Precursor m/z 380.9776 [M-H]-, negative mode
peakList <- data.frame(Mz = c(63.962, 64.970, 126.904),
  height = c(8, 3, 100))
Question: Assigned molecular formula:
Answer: C11H15IN2O3S
Question: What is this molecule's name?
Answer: N-[(3-iodophenyl)methyl]morpholine-4-sulfonamide
Question: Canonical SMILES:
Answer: O=S(=O)(NCc1cccc(I)c1)N1CCOCC1
Question: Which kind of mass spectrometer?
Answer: Orbitrap ID-X
Question: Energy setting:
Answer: NCE 60%
